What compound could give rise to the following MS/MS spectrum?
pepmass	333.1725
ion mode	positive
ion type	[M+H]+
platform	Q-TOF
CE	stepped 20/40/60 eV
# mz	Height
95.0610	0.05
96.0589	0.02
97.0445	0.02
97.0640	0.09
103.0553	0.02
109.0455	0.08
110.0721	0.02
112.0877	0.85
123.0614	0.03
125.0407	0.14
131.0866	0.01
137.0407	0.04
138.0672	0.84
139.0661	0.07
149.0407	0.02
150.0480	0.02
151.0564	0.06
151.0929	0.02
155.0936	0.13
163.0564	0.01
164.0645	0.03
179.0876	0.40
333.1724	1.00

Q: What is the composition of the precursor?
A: C17H22FN4O2+
Q: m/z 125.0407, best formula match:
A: C7H6FO+
Q: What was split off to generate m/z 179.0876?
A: C6H10N4O
Q: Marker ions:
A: 109.0455 = fluorobenzyl
Q: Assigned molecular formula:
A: C17H21FN4O2
Q: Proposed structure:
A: Cc1cc(NC(=O)NC2CC(C)(C)Oc3cc(F)ccc32)n(C)n1
Q: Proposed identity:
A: 3-(1,3-dimethyl-1H-pyrazol-5-yl)-1-(7-fluoro-2,2-dimethyl-3,4-dihydro-2H-1-benzopyran-4-yl)urea
